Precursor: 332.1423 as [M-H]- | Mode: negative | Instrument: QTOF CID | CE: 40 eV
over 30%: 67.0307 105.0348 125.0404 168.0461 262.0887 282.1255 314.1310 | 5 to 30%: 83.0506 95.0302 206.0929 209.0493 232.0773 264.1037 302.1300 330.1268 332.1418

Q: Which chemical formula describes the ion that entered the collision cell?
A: C17H19FN3O3-
Q: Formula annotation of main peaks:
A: 168.0461 C8H7FNO2-; 125.0404 C7H6FO-; 67.0307 C3H3N2-
Q: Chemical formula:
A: C17H20FN3O3
Q: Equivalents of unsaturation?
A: 9
Q: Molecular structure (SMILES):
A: c1(C(=O)NC2CC(Cn3cccn3)CC2O)ccc(CO)c(F)c1
